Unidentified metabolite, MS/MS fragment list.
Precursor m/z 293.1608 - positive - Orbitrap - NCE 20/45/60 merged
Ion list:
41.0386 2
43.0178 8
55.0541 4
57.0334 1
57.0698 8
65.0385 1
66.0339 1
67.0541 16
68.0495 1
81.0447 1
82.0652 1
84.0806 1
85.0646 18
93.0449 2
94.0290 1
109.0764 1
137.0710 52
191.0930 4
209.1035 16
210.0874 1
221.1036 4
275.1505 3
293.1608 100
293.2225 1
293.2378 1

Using [M+H]+, the arithmetic 293.1608 - 1.0073 gives 292.1535 Da for M.
A 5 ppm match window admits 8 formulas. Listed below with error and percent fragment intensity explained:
C14H20N4O3 -0.1 ppm, 100%
C9H21ClN8O +2.9 ppm, 60%
C8H21N8O2P +3.5 ppm, 100%
Parsimony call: C14H20N4O3 (-0.1 ppm, RDBE 7) beats C8H21N8O2P, which covers the fragments equally but needs more heteroatom kinds.
Fragment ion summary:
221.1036 C10H13N4O2+, loss of C4H8O
209.1035 C9H13N4O2+, loss of C5H8O
191.0930 C9H11N4O+, loss of C5H10O2
85.0646 C5H9O+, loss of C9H12N4O2
67.0541 C5H7+, loss of C9H14N4O3
57.0698 C4H9+, loss of C10H12N4O3; butyl cation
55.0541 C4H7+, loss of C10H14N4O3
43.0178 C2H3O+, loss of C12H18N4O2
The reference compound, O=C(NCC1CCCO1)c1cc(N2CCOCC2)ncn1, has the formula C14H20N4O3.
